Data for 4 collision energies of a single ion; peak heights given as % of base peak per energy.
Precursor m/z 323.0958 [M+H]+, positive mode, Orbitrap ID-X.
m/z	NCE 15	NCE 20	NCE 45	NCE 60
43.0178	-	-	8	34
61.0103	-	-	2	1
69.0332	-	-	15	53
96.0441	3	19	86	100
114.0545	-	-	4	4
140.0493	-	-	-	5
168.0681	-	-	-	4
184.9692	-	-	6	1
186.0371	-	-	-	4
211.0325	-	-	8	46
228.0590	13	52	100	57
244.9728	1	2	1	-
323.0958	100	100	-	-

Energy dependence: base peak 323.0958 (C17H15N4OS+) at low CE -> 96.0441 (C5H6NO+) at high CE.
fragments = 228.0590 C12H10N3S+; 211.0325 C12H7N2S+; 96.0441 C5H6NO+
formula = C17H14N4OS
smiles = Cc1ocnc1CNc1ncnc2sc(-c3ccccc3)cc12
